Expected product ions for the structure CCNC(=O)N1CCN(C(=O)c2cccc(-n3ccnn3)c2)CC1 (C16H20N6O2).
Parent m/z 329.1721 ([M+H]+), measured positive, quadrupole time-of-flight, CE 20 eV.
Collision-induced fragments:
{"ions": [[116.0502,30,"C8H6N+"],[144.0453,627,"C9H6NO+"],[172.0513,96,"C9H6N3O+"],[187.0876,21,"C11H11N2O+"],[230.1295,156,"C13H16N3O+"],[258.1360,999,"C13H16N5O+"],[284.1149,28,"C14H14N5O2+"],[329.1730,56,"C16H21N6O2+"]]}
Collision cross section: 169.5
